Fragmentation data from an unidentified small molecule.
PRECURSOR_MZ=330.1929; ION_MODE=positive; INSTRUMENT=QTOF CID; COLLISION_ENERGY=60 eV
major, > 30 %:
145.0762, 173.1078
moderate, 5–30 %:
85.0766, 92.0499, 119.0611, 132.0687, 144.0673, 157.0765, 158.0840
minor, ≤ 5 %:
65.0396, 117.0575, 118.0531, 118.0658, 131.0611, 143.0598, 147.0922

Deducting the [M+H]+ adduct from the precursor gives 330.1929 - 1.0073 = 329.1856 Da.
Candidates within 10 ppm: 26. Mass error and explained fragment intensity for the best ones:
C17H23N5O2 +1.4 ppm, 98%
C14H24FN5O3 -2.1 ppm, 43%
C15H28N3O3P -3.7 ppm, 40%
C15H22F3N5 +8.8 ppm, 96%
C12H21F2N9 -9.6 ppm, 96%
The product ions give C17H23N5O2 and C15H22F3N5 the same support; formula: C17H23N5O2 (+1.4 ppm, RDBE 9).
Top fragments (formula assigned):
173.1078 C11H13N2+, loss of C6H11N3O2
158.0840 C10H10N2+, loss of C7H14N3O2
157.0765 C10H9N2+, loss of C7H15N3O2
145.0762 C9H9N2+, loss of C8H15N3O2
119.0611 C7H7N2+, loss of C10H17N3O2
92.0499 C6H6N+, loss of C11H18N4O2
85.0766 C4H9N2+, loss of C13H15N3O2
Likely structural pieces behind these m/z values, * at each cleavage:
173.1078 *C(C)c1nc2ccccc2n1CC
145.0762 *c1nc2ccccc2n1CC
119.0611 *c1nc2ccccc2n1*
Output: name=N-[1-(1-ethyl-1H-1,3-benzodiazol-2-yl)ethyl]-2-(2-oxopiperazin-1-yl)acetamide; formula=C17H23N5O2; smiles=CCn1c(C(C)NC(=O)CN2CCNCC2=O)nc2ccccc21
